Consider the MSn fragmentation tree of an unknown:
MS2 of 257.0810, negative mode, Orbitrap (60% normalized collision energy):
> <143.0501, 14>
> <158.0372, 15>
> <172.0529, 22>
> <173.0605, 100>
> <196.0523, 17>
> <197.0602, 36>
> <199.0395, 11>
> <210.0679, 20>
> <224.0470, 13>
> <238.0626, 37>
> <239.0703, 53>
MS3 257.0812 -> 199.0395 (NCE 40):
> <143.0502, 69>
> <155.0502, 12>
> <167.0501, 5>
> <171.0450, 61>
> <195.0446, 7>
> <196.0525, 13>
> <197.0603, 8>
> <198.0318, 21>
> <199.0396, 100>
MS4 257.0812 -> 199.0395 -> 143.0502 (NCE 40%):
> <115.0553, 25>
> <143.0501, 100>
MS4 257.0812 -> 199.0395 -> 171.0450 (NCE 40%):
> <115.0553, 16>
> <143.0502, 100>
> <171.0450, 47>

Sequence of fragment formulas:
C15H13O4- -(C3H6O)-> C12H7O3- -(C2O2)-> C10H7O-
C15H13O4- -(C3H6O)-> C12H7O3- -(CO)-> C11H7O2-
ADDUCT	[M-H]-
FORMULA	C15H14O4
NP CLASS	Polyketides > Naphthalenes
SMILES	CC(=O)c1c(O)cc2cccc3c2c1CC(C)(O)O3
NAME	Beijinchrome D
REPORTED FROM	Nocardia beijingensis
